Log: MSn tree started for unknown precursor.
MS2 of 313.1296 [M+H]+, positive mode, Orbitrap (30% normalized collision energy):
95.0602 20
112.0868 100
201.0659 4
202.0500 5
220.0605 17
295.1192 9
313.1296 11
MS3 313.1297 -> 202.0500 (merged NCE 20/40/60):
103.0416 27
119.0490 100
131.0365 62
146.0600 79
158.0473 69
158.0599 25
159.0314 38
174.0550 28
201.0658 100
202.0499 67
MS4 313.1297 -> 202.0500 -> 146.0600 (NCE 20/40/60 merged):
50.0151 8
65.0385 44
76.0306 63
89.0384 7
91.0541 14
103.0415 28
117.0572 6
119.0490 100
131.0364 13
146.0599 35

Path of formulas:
C16H17N4O3+ -(C5H9N3)-> C11H8NO3+ -(C2O2)-> C9H8NO+
FORMULA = C16H16N4O3
SMILES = COc1ccc2c(=O)c(C(=O)NCCc3cnc[nH]3)c[nH]c2c1
